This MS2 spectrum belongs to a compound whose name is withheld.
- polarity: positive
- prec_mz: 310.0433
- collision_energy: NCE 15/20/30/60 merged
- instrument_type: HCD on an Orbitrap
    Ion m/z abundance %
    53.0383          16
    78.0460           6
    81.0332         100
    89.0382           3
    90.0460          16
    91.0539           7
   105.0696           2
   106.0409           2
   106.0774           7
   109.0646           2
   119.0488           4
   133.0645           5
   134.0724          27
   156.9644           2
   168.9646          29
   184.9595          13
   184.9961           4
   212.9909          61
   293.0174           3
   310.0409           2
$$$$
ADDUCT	[M+H]+
FORMULA	C14H16BrNO2
SMILES	CCOc1ccc(Br)cc1CNCc1ccco1
